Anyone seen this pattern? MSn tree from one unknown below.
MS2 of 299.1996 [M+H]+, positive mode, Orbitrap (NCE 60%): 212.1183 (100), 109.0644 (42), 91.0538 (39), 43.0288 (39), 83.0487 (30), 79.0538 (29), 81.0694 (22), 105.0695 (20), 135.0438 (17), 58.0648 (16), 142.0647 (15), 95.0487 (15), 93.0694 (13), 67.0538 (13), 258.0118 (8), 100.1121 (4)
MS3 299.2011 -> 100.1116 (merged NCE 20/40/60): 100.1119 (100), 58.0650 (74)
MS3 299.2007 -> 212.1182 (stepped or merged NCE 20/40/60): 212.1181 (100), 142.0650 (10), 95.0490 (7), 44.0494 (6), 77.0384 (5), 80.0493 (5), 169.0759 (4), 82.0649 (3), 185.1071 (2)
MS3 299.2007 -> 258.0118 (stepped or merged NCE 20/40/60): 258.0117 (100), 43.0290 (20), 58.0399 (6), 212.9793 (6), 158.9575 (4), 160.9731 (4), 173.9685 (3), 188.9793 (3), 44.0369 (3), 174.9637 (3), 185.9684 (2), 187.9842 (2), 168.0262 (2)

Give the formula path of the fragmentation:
C20H27O2+ -(C5H11O)-> C15H16O+
Molecular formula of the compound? C20H26O2. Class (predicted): Steroids and steroid derivatives / Estrane steroids. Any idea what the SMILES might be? C#CC1(O)CCC2C3CCC4=CC(=O)CCC4C3CCC21C. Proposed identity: norethindrone.
